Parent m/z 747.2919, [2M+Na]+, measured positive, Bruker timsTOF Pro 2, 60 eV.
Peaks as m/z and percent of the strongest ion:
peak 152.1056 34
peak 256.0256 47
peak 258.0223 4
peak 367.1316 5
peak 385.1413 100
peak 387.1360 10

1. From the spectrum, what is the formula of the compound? C18H23ClN4O2
2. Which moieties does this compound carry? alcohol; urea; benzene ring; pyrazole; aryl chloride
3. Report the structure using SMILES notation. Cc1cn(-c2ccccc2Cl)nc1NC(=O)N(CC(C)(C)O)C1CC1
